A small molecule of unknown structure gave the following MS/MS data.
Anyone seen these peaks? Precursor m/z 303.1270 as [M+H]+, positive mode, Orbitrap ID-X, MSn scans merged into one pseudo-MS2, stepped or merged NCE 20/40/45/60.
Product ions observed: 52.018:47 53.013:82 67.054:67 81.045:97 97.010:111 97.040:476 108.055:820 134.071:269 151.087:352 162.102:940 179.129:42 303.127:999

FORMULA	C15H18N4OS
NAME	N-{[1-(pyrimidin-2-yl)pyrrolidin-2-yl]methyl}-2-(thiophen-3-yl)acetamide
SMILES	c1ccnc(N2CCCC2CNC(=O)Cc2ccsc2)n1
